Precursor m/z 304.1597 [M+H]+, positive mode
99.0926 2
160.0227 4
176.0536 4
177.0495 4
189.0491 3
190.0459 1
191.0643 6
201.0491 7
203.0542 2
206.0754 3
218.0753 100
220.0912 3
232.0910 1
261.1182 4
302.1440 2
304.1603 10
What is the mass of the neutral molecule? 303.1518. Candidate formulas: C15H21N5S (+2.2 ppm), C14H23ClFN3O (+3.5 ppm), C7H20ClF2N9 (+8.6 ppm); 20 CHNOPSFCl formulas within 10 ppm. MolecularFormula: C15H21N5S. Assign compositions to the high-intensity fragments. 261.1182 C13H17N4S+, 218.0753 C11H12N3S+, 206.0754 C10H12N3S+, 201.0491 C11H9N2S+, 191.0643 C10H11N2S+. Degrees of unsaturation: 8. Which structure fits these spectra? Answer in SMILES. C1CN(Cc2nc(N)c3c4c(sc3n2)CCCC4)CCN1. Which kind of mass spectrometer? Bruker timsTOF Pro 2. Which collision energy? 40 eV. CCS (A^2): 256.4.
